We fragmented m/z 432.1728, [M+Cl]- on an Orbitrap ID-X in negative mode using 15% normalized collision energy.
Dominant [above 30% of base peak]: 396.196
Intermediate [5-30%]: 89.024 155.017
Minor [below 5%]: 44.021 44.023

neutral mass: 397.2035
precursor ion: C19H31ClN3O4S-
fragments: 396.196 C19H30N3O4S-; 155.017 C7H7O2S-
neutral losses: ClH (hydrogen chloride) to 396.196
formula: C19H31N3O4S
rdbe: 6
groups: amide, alcohol, tertiary amine, sulfonamide, benzene ring, piperidine
smiles: C1CC(C)(CNC(=O)C(NS(=O)(=O)c2ccc(C)cc2)C(C)O)CCN1C
